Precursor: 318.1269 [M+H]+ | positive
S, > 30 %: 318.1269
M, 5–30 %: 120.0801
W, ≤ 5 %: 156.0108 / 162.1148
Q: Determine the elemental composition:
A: C16H19N3O2S
Q: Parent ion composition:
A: C16H20N3O2S+
Q: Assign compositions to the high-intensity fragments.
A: 120.0801 C8H10N+
Q: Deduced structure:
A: N1(S(=O)(=O)c2ccc(N)cc2)CCCCC1c1cccnc1
Q: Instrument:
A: Orbitrap ID-X
Q: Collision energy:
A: 20% (normalized)
